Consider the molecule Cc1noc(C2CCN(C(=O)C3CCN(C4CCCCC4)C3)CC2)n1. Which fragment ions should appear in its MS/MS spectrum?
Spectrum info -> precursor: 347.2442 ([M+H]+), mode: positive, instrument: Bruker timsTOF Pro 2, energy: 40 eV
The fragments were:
mz = 70.066 83.086 84.081 98.061 112.076 152.144 168.114 178.123 180.114 180.139 194.093 209.129 236.140 265.167 345.229 347.244
height = 5 3 2 38 8 2 81 3 43 95 3 2 100 56 3 42
annotation = [C4H8N+] [C6H11+] [C5H10N+] [C5H8NO+] [C6H10NO+] [C10H18N+] [C8H14N3O+] [C11H16NO+] [C9H14N3O+] [C11H18NO+] [C9H12N3O2+] - [C12H18N3O2+] [C13H21N4O2+] - [C19H31N4O2+]
Collision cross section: 191.9
